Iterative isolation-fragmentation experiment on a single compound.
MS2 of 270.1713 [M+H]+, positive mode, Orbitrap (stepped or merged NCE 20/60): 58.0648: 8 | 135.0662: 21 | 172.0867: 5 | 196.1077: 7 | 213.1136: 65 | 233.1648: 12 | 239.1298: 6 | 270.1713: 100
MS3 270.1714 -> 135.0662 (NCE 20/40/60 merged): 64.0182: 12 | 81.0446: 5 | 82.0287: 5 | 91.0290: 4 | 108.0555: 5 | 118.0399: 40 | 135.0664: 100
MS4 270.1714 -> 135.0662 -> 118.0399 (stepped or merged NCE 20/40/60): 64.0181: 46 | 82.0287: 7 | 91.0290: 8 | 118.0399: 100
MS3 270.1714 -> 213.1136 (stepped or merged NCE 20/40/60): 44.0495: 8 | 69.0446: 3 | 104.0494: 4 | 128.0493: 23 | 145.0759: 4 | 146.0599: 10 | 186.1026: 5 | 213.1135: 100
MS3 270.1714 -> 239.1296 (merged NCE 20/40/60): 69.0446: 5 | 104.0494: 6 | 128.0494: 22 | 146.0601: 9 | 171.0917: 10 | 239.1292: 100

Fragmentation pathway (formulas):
C15H20N5+ -(C9H13N)-> C6H7N4+ -(H3N)-> C6H4N3+
C15H20N5+ -(C3H7N)-> C12H13N4+
C15H20N5+ -(CH5N)-> C14H15N4+
1. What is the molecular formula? C15H19N5
2. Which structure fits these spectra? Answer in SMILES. CN1CCN(c2cc(-c3ccccc3)nc(N)n2)CC1
